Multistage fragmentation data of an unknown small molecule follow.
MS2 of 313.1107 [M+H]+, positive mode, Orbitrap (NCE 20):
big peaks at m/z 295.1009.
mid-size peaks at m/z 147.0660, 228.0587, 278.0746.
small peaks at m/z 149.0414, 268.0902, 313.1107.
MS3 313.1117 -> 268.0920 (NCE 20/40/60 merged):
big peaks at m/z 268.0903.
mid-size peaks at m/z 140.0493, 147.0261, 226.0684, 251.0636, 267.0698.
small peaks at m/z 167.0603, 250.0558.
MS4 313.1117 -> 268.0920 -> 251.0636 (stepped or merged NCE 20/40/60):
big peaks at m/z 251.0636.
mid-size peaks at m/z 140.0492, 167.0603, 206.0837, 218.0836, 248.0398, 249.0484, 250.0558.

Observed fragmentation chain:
C16H17N4OS+ -(CH3NO)-> C15H14N3S+ -(H3N)-> C15H11N2S+
Q: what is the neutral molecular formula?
C16H16N4OS
Deduced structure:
OC(CNc1ncnc2ncccc12)(c1cccs1)C1CC1
